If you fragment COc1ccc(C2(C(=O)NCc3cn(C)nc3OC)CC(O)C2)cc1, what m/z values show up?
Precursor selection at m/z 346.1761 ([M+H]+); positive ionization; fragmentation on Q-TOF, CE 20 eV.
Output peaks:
- +++ > 30 %: 125.071,113.071
- ++ 5–30 %: 216.103
- + ≤ 5 %: 177.092,98.048
